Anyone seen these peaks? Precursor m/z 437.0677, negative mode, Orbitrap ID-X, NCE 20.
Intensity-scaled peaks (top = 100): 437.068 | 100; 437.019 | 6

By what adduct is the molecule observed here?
[M-H]-
What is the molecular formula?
C19H22N2O4S3
